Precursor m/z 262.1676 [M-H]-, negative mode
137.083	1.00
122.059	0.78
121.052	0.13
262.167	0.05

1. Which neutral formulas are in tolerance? C13H21N5O (+1.0 ppm), C13H29NS2 (+2.8 ppm), C10H22FN5O2 (-3.3 ppm), C12H25NO5 (+6.1 ppm); 6 CHNOPSFCl formulas within 10 ppm
2. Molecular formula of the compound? C13H21N5O
3. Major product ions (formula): 137.083 C6H9N4-; 122.059 C7H8NO-; 121.052 C5H5N4-
4. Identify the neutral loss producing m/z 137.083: C7H11NO
5. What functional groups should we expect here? urea; pyrimidine
6. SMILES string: CC(NC(=O)Nc1cnc(N(C)C)nc1)C1CCC1
7. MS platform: Bruker timsTOF Pro 2
8. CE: stepped 20/40/60 eV
9. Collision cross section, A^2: 171.7
